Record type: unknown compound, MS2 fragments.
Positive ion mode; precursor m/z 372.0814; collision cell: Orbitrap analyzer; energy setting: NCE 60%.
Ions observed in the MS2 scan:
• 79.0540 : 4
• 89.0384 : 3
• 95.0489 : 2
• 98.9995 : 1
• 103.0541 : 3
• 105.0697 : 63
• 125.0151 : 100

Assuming [M+H]+, subtracting the adduct gives 372.0814 - 1.0073 = 371.0741 Da for the neutral.
Elemental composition C20H18ClNO2S (-1.5 ppm, RDBE 12), picked from 68 formulas within 5 ppm.
Proposed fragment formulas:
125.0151 C7H6Cl+, loss of C13H13NO2S; chlorobenzyl
105.0697 C8H9+, loss of C12H10ClNO2S
89.0384 C7H5+, loss of C13H14ClNO2S
79.0540 C6H7+, loss of C14H12ClNO2S
Explained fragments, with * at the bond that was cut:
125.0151 *Cc1ccc(Cl)cc1
105.0697 *C(C)c1ccccc1
79.0540 *c1ccccc1
With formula C20H18ClNO2S, the structure that explains the spectrum is CC(NC(=O)c1sccc1OCc1ccc(Cl)cc1)c1ccccc1.
